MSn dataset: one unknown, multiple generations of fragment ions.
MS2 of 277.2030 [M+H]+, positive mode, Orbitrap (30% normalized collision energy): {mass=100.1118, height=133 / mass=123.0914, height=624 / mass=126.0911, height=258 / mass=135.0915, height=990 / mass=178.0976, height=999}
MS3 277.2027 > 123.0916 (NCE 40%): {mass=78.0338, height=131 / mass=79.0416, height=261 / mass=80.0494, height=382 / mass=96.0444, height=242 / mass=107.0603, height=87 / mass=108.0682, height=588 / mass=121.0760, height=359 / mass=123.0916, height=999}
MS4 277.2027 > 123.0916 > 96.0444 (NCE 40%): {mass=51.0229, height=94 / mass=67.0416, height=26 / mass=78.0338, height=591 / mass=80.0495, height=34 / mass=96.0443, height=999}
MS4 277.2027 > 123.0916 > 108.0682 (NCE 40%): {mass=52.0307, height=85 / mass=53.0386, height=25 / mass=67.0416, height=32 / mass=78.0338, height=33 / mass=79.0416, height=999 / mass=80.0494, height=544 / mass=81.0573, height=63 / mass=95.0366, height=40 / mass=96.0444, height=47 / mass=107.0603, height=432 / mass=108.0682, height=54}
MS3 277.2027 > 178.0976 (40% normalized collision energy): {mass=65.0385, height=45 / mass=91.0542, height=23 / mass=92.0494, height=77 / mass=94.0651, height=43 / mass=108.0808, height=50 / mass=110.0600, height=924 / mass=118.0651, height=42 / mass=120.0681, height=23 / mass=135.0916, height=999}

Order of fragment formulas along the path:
C15H25N4O+ -(C8H14N2O)-> C7H11N2+ -(CH3)-> C6H8N2+
C15H25N4O+ -(C6H13N)-> C9H12N3O+
1. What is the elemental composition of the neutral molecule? C15H24N4O
2. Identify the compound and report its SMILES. CN(C)c1ncccc1CNC(=O)N1CCCCCC1
